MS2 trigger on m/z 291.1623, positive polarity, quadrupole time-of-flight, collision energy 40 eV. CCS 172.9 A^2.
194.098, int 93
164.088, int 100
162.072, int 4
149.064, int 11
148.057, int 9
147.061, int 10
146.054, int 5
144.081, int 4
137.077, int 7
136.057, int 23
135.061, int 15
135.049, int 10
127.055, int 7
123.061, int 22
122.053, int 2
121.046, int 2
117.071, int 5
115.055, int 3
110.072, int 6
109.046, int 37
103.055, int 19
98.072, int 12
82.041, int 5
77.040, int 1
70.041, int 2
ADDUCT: [M+H]+
NEUTRAL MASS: 290.1543
FORMULA: C15H19FN4O
FRAGMENTS: 194.098 C11H13FNO+; 164.088 C10H11FN+; 109.046 C7H6F+
DIAGNOSTIC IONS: 109.046 = fluorobenzyl
SMILES: CCn1nncc1CN1CCOC(c2cccc(F)c2)C1
